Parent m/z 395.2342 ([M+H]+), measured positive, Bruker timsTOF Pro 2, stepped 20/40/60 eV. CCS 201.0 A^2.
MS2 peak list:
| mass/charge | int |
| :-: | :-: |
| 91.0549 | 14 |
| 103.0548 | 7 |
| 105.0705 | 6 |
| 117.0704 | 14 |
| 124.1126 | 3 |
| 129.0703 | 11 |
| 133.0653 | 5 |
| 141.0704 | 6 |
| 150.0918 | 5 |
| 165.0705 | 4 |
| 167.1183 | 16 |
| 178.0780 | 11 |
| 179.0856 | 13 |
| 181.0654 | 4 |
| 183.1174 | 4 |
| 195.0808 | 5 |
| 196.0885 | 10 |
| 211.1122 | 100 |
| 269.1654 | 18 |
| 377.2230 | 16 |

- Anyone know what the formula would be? C24H30N2O3
- SMILES: c1ccccc1CC(NC(=O)N1CCC(O)(C2CC2)CC1)c1ccc(OC)cc1
